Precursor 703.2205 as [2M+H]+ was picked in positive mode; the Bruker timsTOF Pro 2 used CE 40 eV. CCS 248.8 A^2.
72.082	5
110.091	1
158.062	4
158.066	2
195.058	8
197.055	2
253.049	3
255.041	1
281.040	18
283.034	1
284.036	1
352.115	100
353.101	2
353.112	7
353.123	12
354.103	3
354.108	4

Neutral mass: 351.1075
State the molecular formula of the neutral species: C16H21N3O2S2
Top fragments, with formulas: 352.115 C16H22N3O2S2+, 195.058 C9H11N2OS+, 72.082 C4H10N+
In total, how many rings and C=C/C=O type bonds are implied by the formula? 8
Give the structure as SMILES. Cc1sc2nc(CSC(C)C(=O)N3CCCC3)[nH]c(=O)c2c1C
